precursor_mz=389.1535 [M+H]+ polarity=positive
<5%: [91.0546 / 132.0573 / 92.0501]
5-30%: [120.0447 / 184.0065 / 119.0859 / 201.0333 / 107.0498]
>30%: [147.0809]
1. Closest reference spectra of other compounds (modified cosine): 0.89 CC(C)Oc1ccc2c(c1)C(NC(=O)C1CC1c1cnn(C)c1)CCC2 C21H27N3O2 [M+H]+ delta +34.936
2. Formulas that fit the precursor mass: C11H26FN6O4PS (+1.1 ppm), C20H24N2O4S (+1.4 ppm), C17H31ClF2OS2 (-2.8 ppm); 126 CHNOPSFCl formulas within 10 ppm
3. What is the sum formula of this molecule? C20H24N2O4S
4. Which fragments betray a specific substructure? 91.0546 = benzyl/tropylium
5. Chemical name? N-(5-hydroxy-1,2,3,4-tetrahydronaphthalen-1-yl)-3-[(propan-2-yl)sulfamoyl]benzamide
6. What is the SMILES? CC(C)NS(=O)(=O)c1cccc(C(=O)NC2CCCc3c(O)cccc32)c1
7. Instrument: Bruker timsTOF Pro 2
8. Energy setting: 40 eV
9. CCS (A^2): 200.2
